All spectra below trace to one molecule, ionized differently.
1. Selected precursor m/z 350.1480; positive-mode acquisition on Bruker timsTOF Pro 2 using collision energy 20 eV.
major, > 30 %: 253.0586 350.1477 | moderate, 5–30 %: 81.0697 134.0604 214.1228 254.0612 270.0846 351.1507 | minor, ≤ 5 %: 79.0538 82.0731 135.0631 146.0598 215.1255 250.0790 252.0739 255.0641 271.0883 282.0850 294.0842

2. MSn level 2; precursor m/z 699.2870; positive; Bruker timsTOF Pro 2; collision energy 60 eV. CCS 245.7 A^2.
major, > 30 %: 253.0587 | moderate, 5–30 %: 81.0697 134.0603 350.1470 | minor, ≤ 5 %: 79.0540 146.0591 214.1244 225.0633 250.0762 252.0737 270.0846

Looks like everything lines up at 349.1407 from 350.1480 as [M+H]+; 349.1399 from 699.2870 as [2M+H]+ neutral.
Neutral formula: C18H18F3N3O
Annotated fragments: from the [M+H]+ precursor, 270.0846 C12H11F3N3O+; 253.0586 C12H8F3N2O+; 214.1228 C14H16NO+; 134.0604 C8H8NO+; 81.0697 C6H9+
Which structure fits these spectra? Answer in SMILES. N1(C(=O)c2ccc(Cn3ccc(C(F)(F)F)n3)cc2)CC2CC1(C)C2
